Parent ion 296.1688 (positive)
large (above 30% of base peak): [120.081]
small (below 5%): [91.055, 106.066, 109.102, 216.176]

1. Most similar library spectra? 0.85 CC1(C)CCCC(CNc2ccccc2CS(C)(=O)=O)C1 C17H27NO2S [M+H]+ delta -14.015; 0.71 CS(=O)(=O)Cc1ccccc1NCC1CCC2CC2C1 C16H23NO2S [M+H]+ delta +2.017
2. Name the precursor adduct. [M+H]+
3. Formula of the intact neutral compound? C16H25NO2S
4. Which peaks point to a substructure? 91.055 = benzyl/tropylium
5. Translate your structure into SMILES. CC1CCCCC1CNc1ccccc1CS(C)(=O)=O
6. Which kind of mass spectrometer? Bruker timsTOF Pro 2
7. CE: 40 eV
8. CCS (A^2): 168.8
